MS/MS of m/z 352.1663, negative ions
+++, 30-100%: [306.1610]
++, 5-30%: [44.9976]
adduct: [M+HCOO]-
candidate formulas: C19H21N3O (-1.2 ppm), C11H23ClFN7 (-2.1 ppm), C16H22FN3O2 (-4.9 ppm); 8 CHNOPSFCl formulas within 5 ppm
formula: C19H21N3O
neutral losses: CH2O2 (formic acid from the adduct) to 306.1610
groups: amide, benzene ring, pyridine
smiles: CC(C)c1cc(C(=O)NCCn2cccc2)c2ccccc2n1
instrument: Orbitrap ID-X
collision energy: NCE 15
